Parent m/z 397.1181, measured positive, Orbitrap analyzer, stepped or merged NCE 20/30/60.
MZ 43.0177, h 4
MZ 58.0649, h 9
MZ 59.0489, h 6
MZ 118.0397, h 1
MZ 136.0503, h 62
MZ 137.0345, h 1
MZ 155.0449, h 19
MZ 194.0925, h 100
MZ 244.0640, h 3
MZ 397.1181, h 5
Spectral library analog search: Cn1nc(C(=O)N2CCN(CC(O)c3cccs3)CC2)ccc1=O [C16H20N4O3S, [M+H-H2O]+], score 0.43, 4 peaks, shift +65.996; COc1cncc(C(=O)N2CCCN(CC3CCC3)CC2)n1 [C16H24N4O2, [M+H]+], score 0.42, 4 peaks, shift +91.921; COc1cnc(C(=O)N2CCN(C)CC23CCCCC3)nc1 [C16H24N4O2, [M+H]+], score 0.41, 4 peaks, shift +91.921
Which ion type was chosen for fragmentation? [M+H]+
Theoretical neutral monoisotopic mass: 396.1102
What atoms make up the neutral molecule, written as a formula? C19H17ClN6O2
Q: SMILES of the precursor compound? CC(=O)c1cc(C(=O)NC(C)Cn2ccc(-c3ccc(C#N)c(Cl)c3)n2)[nH]n1
